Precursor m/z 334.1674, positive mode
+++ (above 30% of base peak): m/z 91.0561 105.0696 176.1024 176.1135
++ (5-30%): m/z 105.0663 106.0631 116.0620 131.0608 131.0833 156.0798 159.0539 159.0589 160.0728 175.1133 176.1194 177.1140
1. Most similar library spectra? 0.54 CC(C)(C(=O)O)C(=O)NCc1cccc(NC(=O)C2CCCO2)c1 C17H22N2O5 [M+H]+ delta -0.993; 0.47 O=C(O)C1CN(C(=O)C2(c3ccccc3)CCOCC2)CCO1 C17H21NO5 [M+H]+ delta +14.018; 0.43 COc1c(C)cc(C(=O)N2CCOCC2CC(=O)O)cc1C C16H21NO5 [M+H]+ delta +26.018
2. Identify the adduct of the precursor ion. [M+H]+
3. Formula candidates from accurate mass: C16H28FNOS2 (+1.5 ppm), C19H19N5O (+3.5 ppm), C13H26F3NO3S (+4.7 ppm); 33 CHNOPSFCl formulas within 10 ppm
4. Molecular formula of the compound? C19H19N5O
5. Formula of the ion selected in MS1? C19H20N5O+
6. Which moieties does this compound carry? amide, benzene ring
7. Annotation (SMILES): n1cn(-c2ccc(CC(=O)NCC3CC3c3ccccc3)cc2)nn1
8. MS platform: Bruker timsTOF Pro 2
9. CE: 40 eV
10. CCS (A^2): 179.0
